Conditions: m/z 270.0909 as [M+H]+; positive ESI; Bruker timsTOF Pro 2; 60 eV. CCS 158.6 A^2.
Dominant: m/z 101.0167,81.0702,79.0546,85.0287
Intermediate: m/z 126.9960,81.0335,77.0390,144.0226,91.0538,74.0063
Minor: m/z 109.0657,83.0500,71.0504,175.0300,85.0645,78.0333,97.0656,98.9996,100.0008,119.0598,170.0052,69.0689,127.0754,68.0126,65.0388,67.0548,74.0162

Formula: C11H15N3O3S. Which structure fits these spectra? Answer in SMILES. NC(=O)c1cnc(NC(=O)CCC2CCCO2)s1.
